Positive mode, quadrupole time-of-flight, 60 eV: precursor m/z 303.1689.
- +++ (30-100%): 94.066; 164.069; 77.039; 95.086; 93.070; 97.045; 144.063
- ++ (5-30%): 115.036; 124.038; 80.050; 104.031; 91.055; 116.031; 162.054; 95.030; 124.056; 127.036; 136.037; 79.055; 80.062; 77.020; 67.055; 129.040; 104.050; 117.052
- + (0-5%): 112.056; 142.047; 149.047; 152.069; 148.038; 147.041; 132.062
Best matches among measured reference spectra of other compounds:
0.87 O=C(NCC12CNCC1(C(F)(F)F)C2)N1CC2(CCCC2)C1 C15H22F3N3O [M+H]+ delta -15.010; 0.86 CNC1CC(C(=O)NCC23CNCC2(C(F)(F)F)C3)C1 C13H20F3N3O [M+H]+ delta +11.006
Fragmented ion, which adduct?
[M+H]+
Formula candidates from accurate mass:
C13H26F3O2P (-2.1 ppm), C15H21F3N2O (+3.4 ppm), C10H24F2N4O2S (+9.3 ppm); 22 CHNOPSFCl formulas within 10 ppm
Determine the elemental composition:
C15H21F3N2O
Report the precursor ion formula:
C15H22F3N2O+
The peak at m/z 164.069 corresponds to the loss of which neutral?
C8H13NO
Structural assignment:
O=C(NCC12CNCC1(C(F)(F)F)C2)C1CC2(CCC2)C1
Compound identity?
rac-N-{[(1R,5S)-5-(trifluoromethyl)-3-azabicyclo[3.1.0]hexan-1-yl]methyl}spiro[3.3]heptane-2-carboxamide
